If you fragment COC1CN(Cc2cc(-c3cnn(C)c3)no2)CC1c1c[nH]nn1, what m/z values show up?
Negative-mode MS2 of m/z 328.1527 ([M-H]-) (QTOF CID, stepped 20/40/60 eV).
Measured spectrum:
large (over 30%): 167.0941 [C7H11N4O-] / 328.1527 [C15H18N7O2-]
medium (5 to 30%): 135.0677 [C6H7N4-] / 179.0943 [C8H11N4O-] / 221.1045 [C10H13N4O2-]
small (up to 5%): 107.0487 / 108.0565 [C5H6N3-] / 120.0565 [C6H6N3-]
